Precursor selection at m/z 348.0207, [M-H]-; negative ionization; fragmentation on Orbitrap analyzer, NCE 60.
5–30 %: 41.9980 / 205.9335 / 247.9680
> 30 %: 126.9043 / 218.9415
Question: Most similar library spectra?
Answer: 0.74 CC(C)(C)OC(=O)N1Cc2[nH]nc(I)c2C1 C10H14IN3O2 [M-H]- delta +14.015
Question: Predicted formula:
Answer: C11H16IN3O2
Question: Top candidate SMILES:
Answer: CC(C)(C)OC(=O)N1CCc2nc(I)[nH]c2C1
